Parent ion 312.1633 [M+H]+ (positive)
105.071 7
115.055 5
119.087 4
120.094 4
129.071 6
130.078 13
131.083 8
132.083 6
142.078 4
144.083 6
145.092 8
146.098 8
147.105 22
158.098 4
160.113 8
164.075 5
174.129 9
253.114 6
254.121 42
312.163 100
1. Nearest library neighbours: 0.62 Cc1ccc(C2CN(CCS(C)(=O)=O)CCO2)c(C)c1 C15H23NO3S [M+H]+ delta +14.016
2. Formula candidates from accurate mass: C16H25NO3S (+1.6 ppm), C14H24F3NOS (+9.5 ppm), C12H27ClN3O2P (+9.9 ppm); 24 CHNOPSFCl formulas within 10 ppm
3. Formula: C16H25NO3S
4. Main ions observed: 254.121 C13H20NO2S+, 174.129 C12H16N+, 160.113 C11H14N+, 147.105 C10H13N+, 130.078 C10H10+
5. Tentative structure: Cc1ccc(C)c(C2CN(CCS(C)(=O)=O)C(C)CO2)c1
6. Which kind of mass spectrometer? Bruker timsTOF Pro 2
7. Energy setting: stepped 20/40/60 eV
8. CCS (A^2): 175.1
